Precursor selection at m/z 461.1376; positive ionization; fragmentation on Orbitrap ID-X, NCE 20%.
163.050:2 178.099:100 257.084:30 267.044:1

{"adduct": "[M+H]+", "neutral_mass": "460.1304", "candidate_formulas": "C22H24N2O7S (-0.2 ppm), C23H17FN6O4 (+1.7 ppm), C20H30Cl2N4S2 (+3.1 ppm), C23H25F5S2 (-3.2 ppm), C31H24S2 (-3.5 ppm); 174 CHNOPSFCl formulas within 5 ppm", "formula": "C22H24N2O7S", "smiles": "CCOc1cc(C(CS(C)(=O)=O)N2C(=O)c3cccc(NC(C)=O)c3C2=O)ccc1OC", "name": "Apremilast"}
